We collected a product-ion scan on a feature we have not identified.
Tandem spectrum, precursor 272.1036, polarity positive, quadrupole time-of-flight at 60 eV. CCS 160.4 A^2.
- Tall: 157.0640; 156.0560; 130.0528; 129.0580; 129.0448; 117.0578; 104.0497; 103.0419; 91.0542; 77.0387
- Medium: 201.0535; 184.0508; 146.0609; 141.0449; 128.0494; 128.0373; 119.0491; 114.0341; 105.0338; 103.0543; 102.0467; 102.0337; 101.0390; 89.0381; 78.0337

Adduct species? [M+H]+. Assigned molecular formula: C14H13N3O3. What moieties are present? carboxylic acid; pyridine; furan; pyrazole. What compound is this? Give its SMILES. c1(C(=O)O)cc(-c2ccco2)nc2c1cnn2C(C)C.
